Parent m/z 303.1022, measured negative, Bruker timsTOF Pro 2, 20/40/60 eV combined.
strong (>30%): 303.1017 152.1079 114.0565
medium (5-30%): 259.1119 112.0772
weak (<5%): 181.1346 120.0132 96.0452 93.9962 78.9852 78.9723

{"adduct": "[M-H]-", "neutral_mass": "304.1093", "precursor_ion": "C12H19N2O5S-", "fragments": "259.1119 C11H19N2O3S-, 152.1079 C9H14NO-, 120.0132 C3H6NO2S-, 114.0565 C5H8NO2-, 112.0772 C6H10NO-", "neutral_losses": "CO2 (carbon dioxide) to 259.1119", "formula": "C12H20N2O5S", "rdbe": "4", "groups": "carboxylic acid; amide; sulfonamide; piperidine", "smiles": "CS(=O)(=O)N1CCCC(C(=O)N(CC(=O)O)C2CC2)C1"}
